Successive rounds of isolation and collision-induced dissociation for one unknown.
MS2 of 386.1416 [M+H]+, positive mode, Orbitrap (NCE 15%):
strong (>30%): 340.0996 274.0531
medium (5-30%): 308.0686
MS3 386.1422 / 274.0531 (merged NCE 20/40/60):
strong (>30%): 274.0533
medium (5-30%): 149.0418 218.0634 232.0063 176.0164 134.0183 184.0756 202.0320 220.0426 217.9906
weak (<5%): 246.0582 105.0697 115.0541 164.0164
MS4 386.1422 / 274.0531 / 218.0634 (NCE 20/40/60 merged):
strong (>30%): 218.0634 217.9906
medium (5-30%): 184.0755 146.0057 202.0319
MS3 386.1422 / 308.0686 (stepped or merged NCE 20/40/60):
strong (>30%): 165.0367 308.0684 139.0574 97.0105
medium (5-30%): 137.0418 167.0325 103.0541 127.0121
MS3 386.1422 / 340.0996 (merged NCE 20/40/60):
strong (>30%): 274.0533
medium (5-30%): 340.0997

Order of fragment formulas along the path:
C21H24NO4S+, minus C7H12O gives C14H12NO3S+, minus C2O2 gives C12H12NOS+
C21H24NO4S+, minus C2H6O gives C19H18NO3S+
Which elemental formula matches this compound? C21H23NO4S
What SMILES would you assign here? CCOC(=O)c1c(N2C(=O)C3C4C=CC(C4)C3C2=O)sc2c1CCC(C)C2
